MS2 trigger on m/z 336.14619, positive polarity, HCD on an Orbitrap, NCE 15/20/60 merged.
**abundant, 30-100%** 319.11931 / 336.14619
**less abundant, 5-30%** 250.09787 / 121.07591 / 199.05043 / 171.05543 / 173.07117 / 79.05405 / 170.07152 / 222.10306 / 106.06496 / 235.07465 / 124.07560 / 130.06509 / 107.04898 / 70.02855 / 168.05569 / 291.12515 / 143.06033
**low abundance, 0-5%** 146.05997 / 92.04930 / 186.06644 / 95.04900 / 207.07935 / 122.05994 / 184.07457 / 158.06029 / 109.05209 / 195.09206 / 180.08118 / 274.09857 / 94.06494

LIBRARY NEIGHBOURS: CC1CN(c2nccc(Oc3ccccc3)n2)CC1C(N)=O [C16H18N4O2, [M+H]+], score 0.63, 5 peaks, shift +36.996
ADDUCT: [M+H]+
NEUTRAL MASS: 335.1382
CANDIDATE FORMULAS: C18H17N5O2 (+2.1 ppm), C12H24F3NO4S (+3.3 ppm), C10H21N7O4S (+4.0 ppm), C8H23F2N7OS2 (+4.6 ppm); 26 CHNOPSFCl formulas within 5 ppm
FORMULA: C18H17N5O2
FRAGMENTS: 319.11931 C18H15N4O2+; 171.05543 C10H7N2O+; 79.05405 C6H7+
GROUPS: amide, phenol, aniline nitrogen, benzene ring, pyrimidine
SMILES: n1ccc(Nc2cc(O)ccc2C)nc1Nc1cccc(C(N)=O)c1
NAME: Lck inhibitor 2
